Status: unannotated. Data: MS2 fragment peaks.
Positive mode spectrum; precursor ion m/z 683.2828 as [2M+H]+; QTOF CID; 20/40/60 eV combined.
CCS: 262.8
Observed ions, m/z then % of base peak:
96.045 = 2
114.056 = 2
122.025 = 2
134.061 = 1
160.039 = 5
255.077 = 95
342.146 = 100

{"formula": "C18H19N3O4", "smiles": "Cc1c(NC(=O)c2ccc(O)nc2)cccc1C(=O)N1CCOCC1"}
